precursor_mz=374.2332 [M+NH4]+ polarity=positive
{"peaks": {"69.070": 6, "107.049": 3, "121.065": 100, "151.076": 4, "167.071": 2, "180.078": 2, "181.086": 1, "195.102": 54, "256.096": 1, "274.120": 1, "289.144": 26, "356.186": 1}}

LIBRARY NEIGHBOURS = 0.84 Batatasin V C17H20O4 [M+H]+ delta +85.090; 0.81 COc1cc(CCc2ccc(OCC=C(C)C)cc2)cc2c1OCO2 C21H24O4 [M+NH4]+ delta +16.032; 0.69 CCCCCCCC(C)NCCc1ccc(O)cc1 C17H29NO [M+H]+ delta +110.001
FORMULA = C22H28O4
RDBE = 9
CLASS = Stilbenes
SMILES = COc1cc(CCc2ccc(OCC=C(C)C)cc2)cc(OC)c1OC
INSTRUMENT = Orbitrap ID-X
COLLISION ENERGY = NCE 30
